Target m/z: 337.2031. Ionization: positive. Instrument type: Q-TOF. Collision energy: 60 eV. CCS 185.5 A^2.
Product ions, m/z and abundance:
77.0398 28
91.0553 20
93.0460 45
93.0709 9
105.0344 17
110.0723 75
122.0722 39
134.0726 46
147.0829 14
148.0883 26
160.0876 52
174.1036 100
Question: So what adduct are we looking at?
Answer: [M+H]+
Question: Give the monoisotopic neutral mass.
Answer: 336.1950
Question: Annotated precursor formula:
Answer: C20H25N4O+
Question: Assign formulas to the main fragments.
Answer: 174.1036 C10H12N3+, 160.0876 C9H10N3+, 110.0723 C5H8N3+
Question: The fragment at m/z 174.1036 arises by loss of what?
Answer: C10H13NO
Question: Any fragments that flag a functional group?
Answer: 105.0344 = benzoyl; 77.0398 = phenyl
Question: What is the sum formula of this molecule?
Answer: C20H24N4O
Question: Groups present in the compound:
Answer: amide; aniline nitrogen; benzene ring; piperidine; pyrrolidine; pyrimidine
Question: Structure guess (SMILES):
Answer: Cc1ccnc(N2C3CCC2CC(N(C)C(=O)c2ccccc2)C3)n1
